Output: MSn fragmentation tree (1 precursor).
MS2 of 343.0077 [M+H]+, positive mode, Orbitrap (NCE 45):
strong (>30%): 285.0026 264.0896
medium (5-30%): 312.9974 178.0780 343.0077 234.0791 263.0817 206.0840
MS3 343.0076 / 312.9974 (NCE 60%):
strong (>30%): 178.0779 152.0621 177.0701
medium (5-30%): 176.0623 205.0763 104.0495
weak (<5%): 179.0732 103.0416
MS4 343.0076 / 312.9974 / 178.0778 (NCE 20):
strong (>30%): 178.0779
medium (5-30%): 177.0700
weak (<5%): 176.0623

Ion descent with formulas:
C16H12BrN2O2+, minus CH2O gives C15H10BrN2O+
{"formula": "C16H11BrN2O2", "class": "Azoles / Pyrazoles", "smiles": "Brc1cccc(-c2cc(-c3ccc4c(c3)OCO4)[nH]n2)c1"}
